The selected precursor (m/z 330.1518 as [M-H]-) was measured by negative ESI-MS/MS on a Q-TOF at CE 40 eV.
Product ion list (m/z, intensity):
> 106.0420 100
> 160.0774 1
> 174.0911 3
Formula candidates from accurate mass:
C19H22FNO3 (+2.1 ppm), C12H19F2N7O2 (+6.8 ppm), C14H28F3NS2 (-7.4 ppm), C17H22ClN5 (+8.2 ppm); 39 CHNOPSFCl formulas within 10 ppm
Molecular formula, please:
C19H22FNO3
Peak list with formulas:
106.0420 C7H6O-
From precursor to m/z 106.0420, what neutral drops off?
C12H15FNO2
What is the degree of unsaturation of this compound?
9
Write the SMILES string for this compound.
CC(C)C(NCc1cccc(OCc2ccccc2F)c1)C(=O)O
